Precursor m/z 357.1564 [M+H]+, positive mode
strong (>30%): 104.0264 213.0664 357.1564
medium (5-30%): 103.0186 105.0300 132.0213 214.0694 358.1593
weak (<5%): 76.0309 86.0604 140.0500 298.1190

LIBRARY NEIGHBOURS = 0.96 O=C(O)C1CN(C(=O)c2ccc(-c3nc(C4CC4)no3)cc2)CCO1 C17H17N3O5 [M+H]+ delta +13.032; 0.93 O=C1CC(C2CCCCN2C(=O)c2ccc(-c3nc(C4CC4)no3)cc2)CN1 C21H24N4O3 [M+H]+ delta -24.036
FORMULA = C18H20N4O4
RDBE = 11
SMILES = CNC(=O)C1CN(C(=O)c2ccc(-c3nc(C4CC4)no3)cc2)CCO1
INSTRUMENT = Bruker timsTOF Pro 2
COLLISION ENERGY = 20/40/60 eV combined
CCS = 191.3
